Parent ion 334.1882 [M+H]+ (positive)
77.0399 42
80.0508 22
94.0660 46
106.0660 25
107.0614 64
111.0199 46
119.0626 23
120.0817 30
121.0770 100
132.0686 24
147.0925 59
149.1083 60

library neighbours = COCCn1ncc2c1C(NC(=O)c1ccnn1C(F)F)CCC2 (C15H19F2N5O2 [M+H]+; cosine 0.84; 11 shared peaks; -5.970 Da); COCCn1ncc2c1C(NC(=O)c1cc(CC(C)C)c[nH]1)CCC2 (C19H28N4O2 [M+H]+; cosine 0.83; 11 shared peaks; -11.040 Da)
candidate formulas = C11H26F3N5OS (-0.3 ppm), C16H23N5O3 (+2.5 ppm), C14H22F3N5O (+9.8 ppm); 23 CHNOPSFCl formulas within 10 ppm
formula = C16H23N5O3
fragments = 149.1083 C9H13N2+, 147.0925 C9H11N2+, 121.0770 C7H9N2+, 111.0199 C4H3N2O2+, 107.0614 C6H7N2+
smiles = n1cc2c(n1CCOC)C(NC(=O)c1cc(OCC)[nH]n1)CCC2
name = 5-ethoxy-N-[1-(2-methoxyethyl)-4,5,6,7-tetrahydro-1H-indazol-7-yl]-1H-pyrazole-3-carboxamide
instrument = Bruker timsTOF Pro 2
collision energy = 60 eV
ccs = 184.7
